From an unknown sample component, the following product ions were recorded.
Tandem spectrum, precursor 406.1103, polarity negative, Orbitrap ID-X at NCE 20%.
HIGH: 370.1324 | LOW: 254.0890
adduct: [M+Cl]-
formula: C18H21N5O2S
groups: sulfone, aniline nitrogen, benzene ring, imidazole, pyrimidine
smiles: Cc1ncc(-c2ccnc(Nc3ccc(S(C)(=O)=O)cc3)n2)n1C(C)C
